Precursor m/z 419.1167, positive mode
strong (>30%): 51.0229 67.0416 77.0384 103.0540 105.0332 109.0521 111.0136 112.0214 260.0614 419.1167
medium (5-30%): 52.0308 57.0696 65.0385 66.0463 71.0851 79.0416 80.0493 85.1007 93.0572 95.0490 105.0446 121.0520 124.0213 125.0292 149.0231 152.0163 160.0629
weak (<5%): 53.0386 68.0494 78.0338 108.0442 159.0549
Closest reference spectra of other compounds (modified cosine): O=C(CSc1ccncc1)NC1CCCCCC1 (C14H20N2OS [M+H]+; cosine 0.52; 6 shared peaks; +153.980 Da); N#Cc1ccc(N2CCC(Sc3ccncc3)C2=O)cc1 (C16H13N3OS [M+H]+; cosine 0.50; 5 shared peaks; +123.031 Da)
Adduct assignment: [M+H]+
MolecularFormula: C22H18N4O3S
For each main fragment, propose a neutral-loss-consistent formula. 260.0614 C13H12N2O2S+, 112.0214 C5H6NS+, 111.0136 C5H5NS+, 109.0521 C6H7NO+, 77.0384 C6H5+
Can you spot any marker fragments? 77.0384 = phenyl
Index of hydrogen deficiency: 16
Enter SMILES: O=C(CSc1ccncc1)Nc1ccc(OCc2nnc(-c3ccccc3)o2)cc1
Give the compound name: N-{4-[(5-PHENYL-1,3,4-OXADIAZOL-2-YL)METHOXY]PHENYL}-2-(PYRIDIN-4-YLSULFANYL)ACETAMIDE
Instrument: Orbitrap ID-X, MSn scans merged into one pseudo-MS2
Which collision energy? merged NCE 20/40/45/60
